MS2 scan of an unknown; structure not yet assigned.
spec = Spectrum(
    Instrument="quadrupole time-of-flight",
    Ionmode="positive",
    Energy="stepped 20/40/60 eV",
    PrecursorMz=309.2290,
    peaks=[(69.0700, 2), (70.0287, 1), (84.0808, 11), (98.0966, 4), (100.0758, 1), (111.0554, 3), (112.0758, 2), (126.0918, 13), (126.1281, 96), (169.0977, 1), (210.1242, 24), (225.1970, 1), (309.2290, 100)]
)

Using [M+H]+, the arithmetic 309.2290 - 1.0073 gives 308.2217 Da for M.
My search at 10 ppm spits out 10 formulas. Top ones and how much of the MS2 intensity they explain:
C9H28N10S -0.6 ppm, 98%
C16H28N4O2 +1.6 ppm, 100%
C9H25FN10O +6.6 ppm, 98%
Tie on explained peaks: C16H28N4O2 vs C9H28N10S. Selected C16H28N4O2 at +1.6 ppm, RDBE 5.
The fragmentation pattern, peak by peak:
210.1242 C10H16N3O2+, loss of C6H13N
126.1281 C8H16N+, loss of C8H13N3O2
126.0918 C7H12NO+, loss of C9H17N3O
98.0966 C6H12N+, loss of C10H17N3O2
84.0808 C5H10N+, loss of C11H19N3O2; tetrahydropyridinium (piperidine type)
Pieces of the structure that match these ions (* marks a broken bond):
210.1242 *CCN1CC(C)OC(c2nnc(C)o2)C1
126.1281 *CCN1CCC(C)CC1
126.0918 *CCN1CC(*)OC(C)C1
98.0966 *N1CCC(C)CC1
In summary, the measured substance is c1(C)nnc(C2CN(CCN3CCC(C)CC3)CC(C)O2)o1, of composition C16H28N4O2.
